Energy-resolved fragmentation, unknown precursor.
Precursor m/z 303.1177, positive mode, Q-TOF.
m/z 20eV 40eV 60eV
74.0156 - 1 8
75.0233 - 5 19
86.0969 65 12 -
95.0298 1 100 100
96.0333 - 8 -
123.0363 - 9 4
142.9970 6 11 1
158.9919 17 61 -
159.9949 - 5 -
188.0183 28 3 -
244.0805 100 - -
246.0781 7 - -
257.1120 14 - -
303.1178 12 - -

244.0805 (C11H15FNO2S+) rules the low-energy spectrum, and 95.0298 (C6H4F+) rules the high-energy one.
1. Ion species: [M+H]+
2. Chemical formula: C13H19FN2O3S
3. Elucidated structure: CNC(=O)C(CC(C)C)NS(=O)(=O)c1ccc(F)cc1
